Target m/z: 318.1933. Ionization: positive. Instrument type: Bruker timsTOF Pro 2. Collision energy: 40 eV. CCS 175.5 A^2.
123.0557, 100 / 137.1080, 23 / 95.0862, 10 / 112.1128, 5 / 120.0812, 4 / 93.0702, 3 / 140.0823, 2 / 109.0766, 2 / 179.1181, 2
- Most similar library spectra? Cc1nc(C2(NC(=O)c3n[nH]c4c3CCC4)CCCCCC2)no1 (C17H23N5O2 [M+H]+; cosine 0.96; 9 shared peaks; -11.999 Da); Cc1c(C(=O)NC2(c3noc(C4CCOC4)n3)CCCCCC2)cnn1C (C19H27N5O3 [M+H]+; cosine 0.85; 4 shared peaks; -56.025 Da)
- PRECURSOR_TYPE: [M+H]+
- So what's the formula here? C16H23N5O2
- Formula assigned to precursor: C16H24N5O2+
- Assign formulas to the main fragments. 137.1080 C8H13N2+, 123.0557 C6H7N2O+, 95.0862 C7H11+
- Deduced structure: Cc1nc(C2(NC(=O)c3n[nH]c(C)c3C)CCCCCC2)no1
